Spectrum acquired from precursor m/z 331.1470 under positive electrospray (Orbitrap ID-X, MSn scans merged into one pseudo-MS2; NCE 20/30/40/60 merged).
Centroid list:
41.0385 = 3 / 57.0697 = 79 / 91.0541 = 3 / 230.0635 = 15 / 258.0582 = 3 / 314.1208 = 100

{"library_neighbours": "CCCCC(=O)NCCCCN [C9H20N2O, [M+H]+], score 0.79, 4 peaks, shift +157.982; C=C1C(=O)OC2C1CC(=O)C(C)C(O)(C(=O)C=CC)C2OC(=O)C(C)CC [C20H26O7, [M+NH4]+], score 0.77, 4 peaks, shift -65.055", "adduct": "[M+H]+", "formula": "C18H22N2O2S", "fragments": "314.1208 C18H20NO2S+; 230.0635 C13H12NOS+; 57.0697 C4H9+", "neutral_losses": "H3N (ammonia) to 314.1208", "diagnostic_ions": "91.0541 = benzyl/tropylium; 57.0697 = butyl cation", "rdbe": "9", "smiles": "Cc1c(Cc2ccccc2)sc(NC(=O)C(C)(C)C)c1C(N)=O"}
